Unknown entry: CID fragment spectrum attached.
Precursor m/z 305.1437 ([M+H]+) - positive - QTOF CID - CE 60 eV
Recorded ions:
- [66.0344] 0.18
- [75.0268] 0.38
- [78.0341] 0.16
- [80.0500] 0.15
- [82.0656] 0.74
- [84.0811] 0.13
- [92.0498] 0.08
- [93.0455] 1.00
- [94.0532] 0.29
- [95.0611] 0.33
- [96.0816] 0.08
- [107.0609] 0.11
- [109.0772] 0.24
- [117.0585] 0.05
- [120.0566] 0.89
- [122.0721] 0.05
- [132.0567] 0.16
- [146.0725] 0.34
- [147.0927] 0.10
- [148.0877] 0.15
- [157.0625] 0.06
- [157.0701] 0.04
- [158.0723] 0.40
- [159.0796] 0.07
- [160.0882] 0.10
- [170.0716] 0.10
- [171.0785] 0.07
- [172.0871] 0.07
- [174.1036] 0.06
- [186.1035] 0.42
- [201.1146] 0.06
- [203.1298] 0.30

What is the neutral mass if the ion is [M+H]+? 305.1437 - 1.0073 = 304.1364 Da.
32 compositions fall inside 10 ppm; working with C15H20N4OS (+2.1 ppm; RDBE 8).
Main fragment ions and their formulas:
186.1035 C11H12N3+, loss of C4H9NOS
158.0723 C9H8N3+, loss of C6H13NOS
120.0566 C6H6N3+, loss of C9H15NOS
82.0656 C5H8N+, loss of C10H13N3OS
75.0268 C3H7S+, loss of C12H14N4O
Pieces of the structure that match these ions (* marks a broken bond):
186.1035 *CCC(CC*)c1nnc2ccccn12
120.0566 *c1nnc2ccccn12
82.0656 *C1CCN(*)CC1
75.0268 *CCSC
This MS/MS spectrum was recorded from CSCCC(=O)N1CCC(c2nnc3ccccn23)CC1, which has the formula C15H20N4OS.
